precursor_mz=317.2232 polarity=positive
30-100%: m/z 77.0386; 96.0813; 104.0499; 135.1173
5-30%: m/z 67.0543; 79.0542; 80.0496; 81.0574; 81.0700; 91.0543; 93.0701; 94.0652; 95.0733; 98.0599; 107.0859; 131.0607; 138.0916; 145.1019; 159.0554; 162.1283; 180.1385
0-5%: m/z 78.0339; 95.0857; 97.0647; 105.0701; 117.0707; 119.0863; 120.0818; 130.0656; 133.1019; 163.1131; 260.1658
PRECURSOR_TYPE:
[M+H]+
Provide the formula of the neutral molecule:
C19H28N2O2
Canonical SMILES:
Cc1noc(C)c1C(C)(C)NC(=O)C1C2CC3CC(C2)CC1C3
Instrument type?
Bruker timsTOF Pro 2
Energy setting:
60 eV
Collision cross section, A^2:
181.4
